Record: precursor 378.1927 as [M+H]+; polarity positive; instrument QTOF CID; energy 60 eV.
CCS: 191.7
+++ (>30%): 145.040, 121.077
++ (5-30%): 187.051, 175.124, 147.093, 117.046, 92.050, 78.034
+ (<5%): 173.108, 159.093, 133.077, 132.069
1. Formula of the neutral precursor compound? C21H23N5O2
2. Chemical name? 5-methyl-N-[1-(5-methylpyridin-2-yl)piperidin-4-yl]-3-(pyridin-2-yl)-1,2-oxazole-4-carboxamide
3. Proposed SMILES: Cc1ccc(N2CCC(NC(=O)c3c(-c4ccccn4)noc3C)CC2)nc1
